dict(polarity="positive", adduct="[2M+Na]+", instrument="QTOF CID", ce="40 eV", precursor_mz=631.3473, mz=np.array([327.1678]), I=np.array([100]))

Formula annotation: C17H24N2O3
Can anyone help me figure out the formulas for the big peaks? 327.1678 C17H24N2NaO3+
